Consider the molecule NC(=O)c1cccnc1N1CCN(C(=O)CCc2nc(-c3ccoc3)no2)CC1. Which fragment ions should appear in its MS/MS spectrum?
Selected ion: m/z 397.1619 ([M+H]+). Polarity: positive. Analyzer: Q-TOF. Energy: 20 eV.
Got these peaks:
strong (>30%): 191.046 [C9H7N2O3+] 234.088 [C11H12N3O3+] 380.135 [C19H18N5O4+] 397.162 [C19H21N6O4+]
medium (5-30%): 163.051 [C8H7N2O2+] 172.087 [C10H10N3+] 272.104 362.125 [C19H16N5O3+]
Ion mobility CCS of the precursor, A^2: 187.7
